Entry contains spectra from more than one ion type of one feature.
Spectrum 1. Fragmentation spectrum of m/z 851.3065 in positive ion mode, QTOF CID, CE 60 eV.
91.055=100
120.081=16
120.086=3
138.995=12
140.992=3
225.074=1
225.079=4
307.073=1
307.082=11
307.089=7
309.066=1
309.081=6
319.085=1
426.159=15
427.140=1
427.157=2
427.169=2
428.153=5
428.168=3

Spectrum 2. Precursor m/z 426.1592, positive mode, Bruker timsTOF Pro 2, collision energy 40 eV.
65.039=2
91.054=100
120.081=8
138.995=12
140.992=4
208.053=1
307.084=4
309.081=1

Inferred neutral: 425.1496 from 851.3065 as [2M+H]+; 425.1519 from 426.1592 as [M+H]+
{"formula": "C23H24ClN3O3", "fragments": "from the [2M+H]+ precursor, 225.079 C11H14ClN2O+, 138.995 C7H4ClO+, 120.081 C8H10N+, 91.055 C7H7+", "smiles": "O=C1CC(C(=O)N2CCN(C(=O)c3ccccc3Cl)CC2)CN1Cc1ccccc1"}
